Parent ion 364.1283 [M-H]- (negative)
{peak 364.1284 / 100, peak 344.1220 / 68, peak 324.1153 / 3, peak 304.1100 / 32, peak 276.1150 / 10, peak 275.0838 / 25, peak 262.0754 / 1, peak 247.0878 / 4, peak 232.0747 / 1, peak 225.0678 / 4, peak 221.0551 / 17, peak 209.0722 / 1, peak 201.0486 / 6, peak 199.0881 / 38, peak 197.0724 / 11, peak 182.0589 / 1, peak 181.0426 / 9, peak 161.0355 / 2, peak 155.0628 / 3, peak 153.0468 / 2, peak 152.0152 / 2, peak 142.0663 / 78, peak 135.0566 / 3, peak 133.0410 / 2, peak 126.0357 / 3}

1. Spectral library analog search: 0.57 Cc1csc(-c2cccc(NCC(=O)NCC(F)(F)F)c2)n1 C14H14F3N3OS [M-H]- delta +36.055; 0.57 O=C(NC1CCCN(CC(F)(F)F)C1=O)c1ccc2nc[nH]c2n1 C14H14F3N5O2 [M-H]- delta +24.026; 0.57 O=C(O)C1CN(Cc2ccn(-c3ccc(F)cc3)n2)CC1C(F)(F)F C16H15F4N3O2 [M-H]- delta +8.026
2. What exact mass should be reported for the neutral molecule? 365.1351
3. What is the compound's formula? C18H18F3N3O2
4. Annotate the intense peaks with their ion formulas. 344.1220 C18H16F2N3O2-; 304.1100 C18H14N3O2-; 221.0551 C8H8F3N2O2-; 199.0881 C12H11N2O-; 142.0663 C10H8N-
5. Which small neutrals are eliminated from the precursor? FH (hydrogen fluoride) to 344.1220
6. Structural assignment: O=C(CNC(=O)C1CNCC1C(F)(F)F)Nc1cccc2ccccc12
7. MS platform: Bruker timsTOF Pro 2
8. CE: 20/40/60 eV combined
9. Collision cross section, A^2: 184.6
